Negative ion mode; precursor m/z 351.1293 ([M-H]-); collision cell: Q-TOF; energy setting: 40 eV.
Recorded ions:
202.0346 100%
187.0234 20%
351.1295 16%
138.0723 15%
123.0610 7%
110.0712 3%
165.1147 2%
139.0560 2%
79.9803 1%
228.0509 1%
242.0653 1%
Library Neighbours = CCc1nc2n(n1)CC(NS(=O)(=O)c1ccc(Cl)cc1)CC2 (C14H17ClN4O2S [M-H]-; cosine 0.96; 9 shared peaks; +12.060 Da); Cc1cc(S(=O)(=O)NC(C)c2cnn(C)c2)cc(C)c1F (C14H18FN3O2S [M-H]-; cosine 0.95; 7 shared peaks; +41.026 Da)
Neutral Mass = 352.1369
Formula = C16H21FN4O2S
Smiles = CCc1nc2n(n1)CC(NS(=O)(=O)c1cc(C)c(F)c(C)c1)CC2
Name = N-{2-ethyl-5H,6H,7H,8H-[1,2,4]triazolo[1,5-a]pyridin-6-yl}-4-fluoro-3,5-dimethylbenzene-1-sulfonamide
